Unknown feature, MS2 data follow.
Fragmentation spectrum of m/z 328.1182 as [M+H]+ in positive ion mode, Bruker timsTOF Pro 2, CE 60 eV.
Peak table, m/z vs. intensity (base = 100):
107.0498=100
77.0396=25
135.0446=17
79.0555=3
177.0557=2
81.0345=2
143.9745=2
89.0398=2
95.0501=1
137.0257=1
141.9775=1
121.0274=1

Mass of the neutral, [M+H]+ basis: 328.1182 - 1.0073 = 327.1109 Da
Of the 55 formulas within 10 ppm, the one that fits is C18H17NO5 (+0.8 ppm, RDBE 11).
How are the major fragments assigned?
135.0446 C8H7O2+, loss of C10H11NO3
107.0498 C7H7O+, loss of C11H11NO4
79.0555 C6H7+, loss of C12H11NO5
77.0396 C6H5+, loss of C12H13NO5; phenyl
It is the C18H17NO5 compound drawn as O=C(O)c1ccc(CNC(=O)c2ccc3c(c2)OCCCO3)cc1.
